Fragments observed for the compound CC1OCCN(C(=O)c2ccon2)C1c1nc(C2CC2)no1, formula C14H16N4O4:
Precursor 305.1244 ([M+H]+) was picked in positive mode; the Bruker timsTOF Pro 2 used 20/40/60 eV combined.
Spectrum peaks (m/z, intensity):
STRONG (over 30%) | 96.008, 195.077
MEDIUM (5 to 30%) | 84.044, 98.060, 99.068, 126.056, 305.124
WEAK (up to 5%) | 82.065, 153.066, 167.082
CCS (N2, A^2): 165.7
